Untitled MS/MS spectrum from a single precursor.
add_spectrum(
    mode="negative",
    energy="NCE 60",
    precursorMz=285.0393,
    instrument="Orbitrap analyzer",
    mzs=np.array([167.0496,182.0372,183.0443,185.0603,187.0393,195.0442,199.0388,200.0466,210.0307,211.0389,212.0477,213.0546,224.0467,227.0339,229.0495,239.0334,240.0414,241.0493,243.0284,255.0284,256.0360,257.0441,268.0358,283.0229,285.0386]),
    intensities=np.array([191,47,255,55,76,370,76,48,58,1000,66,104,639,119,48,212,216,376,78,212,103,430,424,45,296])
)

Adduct [M-H]- -> M = 285.0393 + 1.0073 = 286.0466 Da
5 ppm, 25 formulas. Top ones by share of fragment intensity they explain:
C9H11N4O5P -0.5 ppm, 83%
C10H11ClN4O4 -1.1 ppm, 98%
C7H11F5O6 -3.5 ppm, 82%
C15H10O6 -4.1 ppm, 99%
Highest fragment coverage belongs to C15H10O6, which deviates by -4.1 ppm and has RDBE 11.
Formulas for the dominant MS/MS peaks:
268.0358 C15H8O5-, loss of HO
257.0441 C14H9O5-, loss of carbon monoxide (CO)
241.0493 C14H9O4-, loss of CO2
224.0467 C14H8O3-, loss of CHO3
211.0389 C13H7O3-, loss of C2H2O3
Which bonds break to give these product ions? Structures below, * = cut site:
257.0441 *c1cc(O)c2c(c1)C(=O)c1cc(O)cc(O)c1C2=O
Name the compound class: Anthracenes / Anthraquinones
Final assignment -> Citreorosein, C15H10O6, c1c(CO)cc2c(c1O)C(=O)c1c(O)cc(O)cc1C2=O
